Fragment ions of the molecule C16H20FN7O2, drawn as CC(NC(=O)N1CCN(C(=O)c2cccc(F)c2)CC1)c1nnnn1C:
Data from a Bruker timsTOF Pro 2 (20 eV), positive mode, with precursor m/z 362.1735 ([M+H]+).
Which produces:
strong (>30%): 154.0728 [C5H8N5O+] 209.1094 [C11H14FN2O+]
medium (5-30%): 123.0247 [C7H4FO+] 235.0886 [C12H12FN2O2+] 278.1305 [C14H17FN3O2+] 362.1747 [C16H21FN7O2+]
weak (<5%): 113.0462
CCS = 174.7
